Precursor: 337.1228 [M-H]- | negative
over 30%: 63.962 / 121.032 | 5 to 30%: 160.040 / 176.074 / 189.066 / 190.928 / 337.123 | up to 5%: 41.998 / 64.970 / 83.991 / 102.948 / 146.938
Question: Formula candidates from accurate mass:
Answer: C16H22N2O4S (+0.1 ppm), C11H20ClF5N4 (+1.2 ppm), C16H19F5O2 (-1.3 ppm), C15H20FN4O2P (-2.1 ppm), C17H15FN6O (+2.8 ppm); 34 CHNOPSFCl formulas within 5 ppm
Question: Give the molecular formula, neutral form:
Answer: C16H22N2O4S
Question: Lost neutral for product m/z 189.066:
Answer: C6H12O2S
Question: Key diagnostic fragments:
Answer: 41.998 = cyanate
Question: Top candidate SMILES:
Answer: CC(C)CS(=O)(=O)C1CN(C(=O)CNC(=O)c2ccccc2)C1
Question: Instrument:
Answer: Orbitrap ID-X
Question: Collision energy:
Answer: stepped or merged NCE 15/20/30/60
